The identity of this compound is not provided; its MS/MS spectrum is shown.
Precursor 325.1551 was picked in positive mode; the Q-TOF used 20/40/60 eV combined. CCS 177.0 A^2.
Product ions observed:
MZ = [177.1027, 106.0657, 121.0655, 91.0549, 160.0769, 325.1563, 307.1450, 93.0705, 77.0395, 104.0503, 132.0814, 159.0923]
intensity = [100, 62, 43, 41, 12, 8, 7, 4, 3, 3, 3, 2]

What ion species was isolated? [M+H]+. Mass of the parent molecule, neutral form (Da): 324.1474. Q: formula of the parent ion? C19H21N2O3+. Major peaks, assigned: 307.1450 C19H19N2O2+; 177.1027 C10H13N2O+; 160.0769 C10H10NO+; 121.0655 C8H9O+; 106.0657 C7H8N+; 93.0705 C7H9+; 91.0549 C7H7+; 77.0395 C6H5+. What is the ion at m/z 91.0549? C7H7+. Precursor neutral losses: H2O (water) to 307.1450. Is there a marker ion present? 91.0549 = benzyl/tropylium; 77.0395 = phenyl. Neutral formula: C19H20N2O3. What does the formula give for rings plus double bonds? 11. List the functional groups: amide; lactam; methoxy; benzene ring. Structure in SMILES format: c1cccc(CC(=O)NC2CCN(c3ccccc3)C2=O)c1OC. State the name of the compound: 2-(2-methoxyphenyl)-N-(2-oxo-1-phenylpyrrolidin-3-yl)acetamide.
